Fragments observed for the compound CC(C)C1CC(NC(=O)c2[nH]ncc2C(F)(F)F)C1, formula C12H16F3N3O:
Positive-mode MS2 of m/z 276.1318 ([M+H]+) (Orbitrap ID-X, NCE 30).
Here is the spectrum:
m/z (Th)	55.0540	69.0695	97.1008	120.0189	138.0295	140.0251	160.0313	163.0110	180.0377	181.0217	192.0376
rel_int	1.000	0.138	0.151	0.049	0.081	0.053	0.988	0.063	0.250	0.160	0.028
ion	C4H7+	C5H9+	C7H13+	C5H2N3O+	-	C5H3FN3O+	C5H4F2N3O+	C5H2F3N2O+	C5H5F3N3O+	C8H3F2N2O+	C6H5F3N3O+
